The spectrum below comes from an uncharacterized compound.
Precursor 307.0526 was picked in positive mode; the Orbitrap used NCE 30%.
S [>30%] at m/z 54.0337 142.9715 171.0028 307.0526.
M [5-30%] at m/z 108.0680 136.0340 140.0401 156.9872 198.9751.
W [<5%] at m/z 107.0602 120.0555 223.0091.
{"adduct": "[M+H]+", "precursor_ion": "C12H12ClN6S+", "formula": "C12H11ClN6S", "groups": "aniline nitrogen; thioether; benzene ring; aryl chloride", "smiles": "Clc1ccc(SCCNc2ccc3nnnn3n2)cc1"}
